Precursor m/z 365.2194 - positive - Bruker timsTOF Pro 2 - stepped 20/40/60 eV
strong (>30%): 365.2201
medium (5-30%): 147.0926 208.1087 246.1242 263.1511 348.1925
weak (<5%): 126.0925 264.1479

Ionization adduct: [M+H]+
Assign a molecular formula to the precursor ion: C18H29N4O4+
What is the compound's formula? C18H28N4O4
SMILES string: C1CC2(CCN1CCOCC1CCCO1)Cn1nc(C(N)=O)cc1CO2
